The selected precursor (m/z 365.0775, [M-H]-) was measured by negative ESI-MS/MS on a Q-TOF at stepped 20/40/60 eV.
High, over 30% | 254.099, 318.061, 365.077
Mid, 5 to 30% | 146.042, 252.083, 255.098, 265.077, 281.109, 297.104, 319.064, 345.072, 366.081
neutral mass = 366.0850
precursor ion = C17H15F2N2O3S-
fragments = 345.072 C17H14FN2O3S-; 318.061 C16H13FNO3S-; 254.099 C16H13FNO-; 252.083 C16H11FNO-; 146.042 C9H5FN-
neutral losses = FH (hydrogen fluoride) to 345.072
formula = C17H16F2N2O3S
rdbe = 10
groups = amide; sulfonamide; benzene ring; aryl fluoride
smiles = CNS(=O)(=O)c1cc(C(=O)N2CCCc3cc(F)ccc32)ccc1F
